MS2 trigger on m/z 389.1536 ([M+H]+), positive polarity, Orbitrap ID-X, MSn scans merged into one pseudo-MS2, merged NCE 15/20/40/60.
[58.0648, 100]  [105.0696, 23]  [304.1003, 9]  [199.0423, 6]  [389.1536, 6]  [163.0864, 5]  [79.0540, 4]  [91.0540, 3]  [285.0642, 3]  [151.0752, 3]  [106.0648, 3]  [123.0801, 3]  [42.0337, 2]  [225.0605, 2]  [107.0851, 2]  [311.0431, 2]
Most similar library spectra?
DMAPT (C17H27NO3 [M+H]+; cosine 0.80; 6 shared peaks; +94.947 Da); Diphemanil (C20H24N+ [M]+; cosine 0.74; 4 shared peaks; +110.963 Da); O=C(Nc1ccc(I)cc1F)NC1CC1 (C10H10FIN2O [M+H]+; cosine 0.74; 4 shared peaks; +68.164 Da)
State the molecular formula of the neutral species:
C20H24N2O4S
Assigned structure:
COc1c(C)cc(S(=O)(=O)Nc2ccc(CC(=O)NC3CC3)cc2)cc1C
